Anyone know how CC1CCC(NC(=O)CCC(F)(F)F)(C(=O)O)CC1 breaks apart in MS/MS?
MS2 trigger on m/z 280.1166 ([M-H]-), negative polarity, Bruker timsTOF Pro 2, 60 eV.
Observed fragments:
79.008/100%; 156.104/69% [C8H14NO2-]; 174.093/6% [C11H12NO-]; 68.999/6%; 68.995/4% [CF3-]; 75.025/4%; 107.039/4%; 132.046/3%
146.098/2%
CCS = 163.1
